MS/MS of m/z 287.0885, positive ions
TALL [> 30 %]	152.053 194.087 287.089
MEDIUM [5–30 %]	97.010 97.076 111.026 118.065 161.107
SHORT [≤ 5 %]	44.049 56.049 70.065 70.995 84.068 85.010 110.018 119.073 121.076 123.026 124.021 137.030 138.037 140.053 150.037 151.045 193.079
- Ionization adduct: [M+H-H2O]+
- neutral_monoisotopic_mass: 304.0915
- Proposed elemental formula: C12H20N2O3S2
- Deduce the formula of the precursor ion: C12H19N2O2S2+
- Major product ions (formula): 194.087 C10H14N2S+, 152.053 C8H10NS+, 111.026 C6H7S+, 97.076 C5H9N2+, 97.010 C5H5S+
- Deduced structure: CCS(=O)(=O)N1CCN(CC(O)c2cccs2)CC1
- MS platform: Orbitrap ID-X
- Which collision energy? stepped or merged NCE 20/30/60
